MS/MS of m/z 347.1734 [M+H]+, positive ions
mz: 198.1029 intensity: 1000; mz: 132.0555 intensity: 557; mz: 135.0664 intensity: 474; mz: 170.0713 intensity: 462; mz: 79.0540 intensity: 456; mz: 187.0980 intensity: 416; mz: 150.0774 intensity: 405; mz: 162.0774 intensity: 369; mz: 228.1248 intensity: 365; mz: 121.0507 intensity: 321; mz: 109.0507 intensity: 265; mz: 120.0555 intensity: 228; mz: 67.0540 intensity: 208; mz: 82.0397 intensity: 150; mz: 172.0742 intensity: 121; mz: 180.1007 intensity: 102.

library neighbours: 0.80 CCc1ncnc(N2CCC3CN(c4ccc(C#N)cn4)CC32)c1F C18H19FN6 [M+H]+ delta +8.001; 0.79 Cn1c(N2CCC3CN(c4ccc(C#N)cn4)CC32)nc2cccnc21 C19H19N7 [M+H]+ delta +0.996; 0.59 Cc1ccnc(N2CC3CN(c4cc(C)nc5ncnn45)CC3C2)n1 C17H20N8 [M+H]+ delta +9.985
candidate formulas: C16H27ClN2O4 (+0.5 ppm), C11H24F2N4O6 (-0.8 ppm), C15H27N2O5P (+1.1 ppm), C18H18N8 (+2.0 ppm), C12H20F2N8O2 (-4.6 ppm); 25 CHNOPSFCl formulas within 5 ppm
formula: C18H18N8
fragments: 198.1029 C12H12N3+, 135.0664 C6H7N4+, 132.0555 C7H6N3+
groups: nitrile; pyridine; pyrrolidine
smiles: Cc1nnc2c(N3CCC4CN(c5ccc(C#N)cn5)CC43)nccn12
instrument: Orbitrap ID-X
collision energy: 60% (normalized)
